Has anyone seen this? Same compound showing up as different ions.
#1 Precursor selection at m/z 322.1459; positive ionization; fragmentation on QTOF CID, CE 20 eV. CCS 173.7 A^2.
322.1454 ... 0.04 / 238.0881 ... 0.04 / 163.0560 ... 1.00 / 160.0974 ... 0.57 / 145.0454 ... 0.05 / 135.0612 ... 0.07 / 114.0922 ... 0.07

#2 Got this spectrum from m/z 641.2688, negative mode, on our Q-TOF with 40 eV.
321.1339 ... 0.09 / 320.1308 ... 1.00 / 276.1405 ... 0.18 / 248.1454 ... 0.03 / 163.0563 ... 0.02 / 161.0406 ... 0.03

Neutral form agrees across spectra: 321.1386 from 322.1459 as [M+H]+; 321.1380 from 641.2688 as [2M-H]-.
Proposed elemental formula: C17H20FNO4
Fragment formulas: from the [2M-H]- precursor, 320.1308 C17H19FNO4-, 276.1405 C16H19FNO2-
Best-matching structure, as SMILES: O=C(O)CN(C(=O)C1CC1c1cccc(F)c1)C1CCOCC1
